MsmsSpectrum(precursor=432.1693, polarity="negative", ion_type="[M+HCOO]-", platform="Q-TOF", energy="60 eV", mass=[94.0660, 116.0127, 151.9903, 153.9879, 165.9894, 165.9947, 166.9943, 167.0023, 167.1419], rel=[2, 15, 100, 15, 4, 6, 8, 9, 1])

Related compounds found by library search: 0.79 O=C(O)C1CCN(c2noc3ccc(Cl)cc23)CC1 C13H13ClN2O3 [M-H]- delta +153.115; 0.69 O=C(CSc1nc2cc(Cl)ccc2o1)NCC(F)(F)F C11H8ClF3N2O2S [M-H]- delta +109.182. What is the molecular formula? C21H26ClN3O2. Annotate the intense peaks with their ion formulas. 167.0023 C7H4ClN2O-; 165.9947 C7H3ClN2O-; 151.9903 C7H3ClNO-; 116.0127 C7H2NO-. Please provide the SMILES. O=C(NCC(C1CC1)C1CC1)C1CCN(c2noc3ccc(Cl)cc23)CC1.
